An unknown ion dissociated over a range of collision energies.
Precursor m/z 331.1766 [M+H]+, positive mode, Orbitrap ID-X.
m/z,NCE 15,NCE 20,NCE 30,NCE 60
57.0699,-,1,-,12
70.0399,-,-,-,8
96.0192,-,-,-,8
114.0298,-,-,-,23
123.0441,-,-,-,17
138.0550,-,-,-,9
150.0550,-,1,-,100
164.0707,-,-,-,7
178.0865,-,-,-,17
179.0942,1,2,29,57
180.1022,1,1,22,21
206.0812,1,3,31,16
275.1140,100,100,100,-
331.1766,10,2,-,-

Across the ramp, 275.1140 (C13H15N4O3+) is the base peak at the low end and 150.0550 (C8H8NO2+) at the high end.
Question: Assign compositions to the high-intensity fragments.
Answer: 275.1140 C13H15N4O3+, 206.0812 C11H12NO3+, 180.1022 C10H14NO2+, 179.0942 C10H13NO2+, 178.0865 C10H12NO2+, 150.0550 C8H8NO2+, 123.0441 C7H7O2+, 57.0699 C4H9+
Question: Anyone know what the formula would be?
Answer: C17H22N4O3
Question: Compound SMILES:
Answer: COc1ccc2c(c1)N(C(=O)c1ncn(C(C)(C)C)n1)CC(C)O2
Question: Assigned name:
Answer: 4-(1-tert-butyl-1H-1,2,4-triazole-3-carbonyl)-6-methoxy-2-methyl-3,4-dihydro-2H-1,4-benzoxazine
